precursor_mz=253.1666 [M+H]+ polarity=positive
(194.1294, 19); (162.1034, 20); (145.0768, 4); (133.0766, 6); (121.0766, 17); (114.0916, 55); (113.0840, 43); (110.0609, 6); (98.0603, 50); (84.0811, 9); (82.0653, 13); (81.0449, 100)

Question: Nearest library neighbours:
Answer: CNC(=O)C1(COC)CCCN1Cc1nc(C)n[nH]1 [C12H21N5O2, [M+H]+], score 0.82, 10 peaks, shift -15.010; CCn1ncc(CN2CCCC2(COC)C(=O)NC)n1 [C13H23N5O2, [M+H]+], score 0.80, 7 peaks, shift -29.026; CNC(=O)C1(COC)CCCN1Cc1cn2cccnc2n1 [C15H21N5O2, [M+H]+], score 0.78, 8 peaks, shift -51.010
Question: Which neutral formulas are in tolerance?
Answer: C9H21FN4O3 (-1.8 ppm), C12H20N4O2 (+2.8 ppm), C11H25ClN2O2 (-4.5 ppm), C7H21ClN8 (+6.2 ppm), C11H24O6 (+8.1 ppm); 6 CHNOPSFCl formulas within 10 ppm
Question: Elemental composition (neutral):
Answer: C12H20N4O2
Question: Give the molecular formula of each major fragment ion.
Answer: 114.0916 C6H12NO+; 98.0603 C5H8NO+; 81.0449 C4H5N2+
Question: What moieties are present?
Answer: amide, methoxy, tertiary amine, pyrrolidine, pyrazole
Question: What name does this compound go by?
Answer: 2-(methoxymethyl)-N-methyl-1-[(1H-pyrazol-3-yl)methyl]pyrrolidine-2-carboxamide
Question: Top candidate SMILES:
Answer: N1(Cc2cc[nH]n2)CCCC1(COC)C(=O)NC
Question: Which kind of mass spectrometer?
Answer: Bruker timsTOF Pro 2
Question: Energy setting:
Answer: 40 eV
Question: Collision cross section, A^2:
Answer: 154.7
